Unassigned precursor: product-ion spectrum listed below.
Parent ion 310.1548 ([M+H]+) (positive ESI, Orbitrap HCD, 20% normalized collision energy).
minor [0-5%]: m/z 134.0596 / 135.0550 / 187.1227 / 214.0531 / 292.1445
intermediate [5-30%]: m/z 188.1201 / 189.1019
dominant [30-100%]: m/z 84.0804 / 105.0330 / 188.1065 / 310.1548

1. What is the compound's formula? C18H19N3O2
2. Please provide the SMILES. O=C(NC1CCCN(C(=O)c2ccccc2)C1)c1ccccn1
